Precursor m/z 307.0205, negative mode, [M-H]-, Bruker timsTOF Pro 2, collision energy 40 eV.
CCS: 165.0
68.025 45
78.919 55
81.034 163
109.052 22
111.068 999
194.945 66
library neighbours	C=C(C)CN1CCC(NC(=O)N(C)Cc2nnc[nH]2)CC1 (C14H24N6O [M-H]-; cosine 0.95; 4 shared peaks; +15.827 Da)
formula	C12H13BrN4O
precursor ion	C12H12BrN4O-
fragments	194.945 C8H4BrO-; 111.068 C4H7N4-; 78.919 Br-; 68.025 C2H2N3-
diagnostic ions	78.919 = bromide
smiles	CN(Cc1nnc[nH]1)C(=O)Cc1cccc(Br)c1
name	2-(3-bromophenyl)-N-methyl-N-[(4H-1,2,4-triazol-3-yl)methyl]acetamide
